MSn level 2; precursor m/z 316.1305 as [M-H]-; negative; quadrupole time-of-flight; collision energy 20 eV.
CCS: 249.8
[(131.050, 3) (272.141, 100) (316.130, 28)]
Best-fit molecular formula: C16H19N3O4
Any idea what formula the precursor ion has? C16H18N3O4-
Major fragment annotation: 272.141 C15H18N3O2-, 131.050 C9H7O-
Double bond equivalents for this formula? 9
Structure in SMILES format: COCCn1cc(NC(=O)CCc2ccccc2C(=O)O)cn1
